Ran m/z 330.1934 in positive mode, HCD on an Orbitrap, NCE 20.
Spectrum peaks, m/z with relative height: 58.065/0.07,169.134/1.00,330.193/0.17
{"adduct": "[M+H]+", "neutral_mass": "329.1852", "candidate_formulas": "C17H23N5O2 (+2.9 ppm), C13H28FNO7 (+3.5 ppm), C11H25F2N5O4 (-4.1 ppm), C9H28ClN9S (-4.8 ppm); 13 CHNOPSFCl formulas within 5 ppm", "formula": "C17H23N5O2", "rdbe": "9", "groups": "amide, tertiary amine, pyridine, piperidine", "smiles": "CC(=O)NCC1CCCN(Cc2noc(-c3cncc(C)c3)n2)C1", "name": "N-[(1-{[5-(5-methylpyridin-3-yl)-1,2,4-oxadiazol-3-yl]methyl}piperidin-3-yl)methyl]acetamide"}
